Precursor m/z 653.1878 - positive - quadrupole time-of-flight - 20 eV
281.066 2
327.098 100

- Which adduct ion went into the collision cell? [2M+H]+
- Predicted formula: C15H16F2N2O2S
